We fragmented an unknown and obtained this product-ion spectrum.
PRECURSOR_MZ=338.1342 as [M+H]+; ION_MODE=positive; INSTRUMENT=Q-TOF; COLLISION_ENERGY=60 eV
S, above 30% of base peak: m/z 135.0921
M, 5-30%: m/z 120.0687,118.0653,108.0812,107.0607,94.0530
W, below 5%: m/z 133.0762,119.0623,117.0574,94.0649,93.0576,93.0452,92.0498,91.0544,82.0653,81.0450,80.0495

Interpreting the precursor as [M+H]+ gives M = 338.1342 - 1.0073, i.e. 337.1269 Da.
59 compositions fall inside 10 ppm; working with C16H20FN3O2S (+2.7 ppm; RDBE 8).
The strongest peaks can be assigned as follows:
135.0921 C8H11N2+, loss of C8H10FNO2S
120.0687 C7H8N2+, loss of C9H13FNO2S
118.0653 C8H8N+, loss of C8H13FN2O2S
107.0607 C6H7N2+, loss of C10H14FNO2S
94.0530 C5H6N2+, loss of C11H15FNO2S
93.0576 C6H7N+, loss of C10H14FN2O2S
91.0544 C7H7+, loss of C9H14FN3O2S
Portions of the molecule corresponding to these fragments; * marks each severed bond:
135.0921 *Cc1cn2c(n1)CCCC2
120.0687 *c1cn2c(n1)CCCC2
91.0544 *c1cccc(*)c1C
Answer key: 3-fluoro-N-({5H,6H,7H,8H-imidazo[1,2-a]pyridin-2-yl}methyl)-N,2-dimethylbenzene-1-sulfonamide (C16H20FN3O2S); SMILES Cc1c(F)cccc1S(=O)(=O)N(C)Cc1cn2c(n1)CCCC2
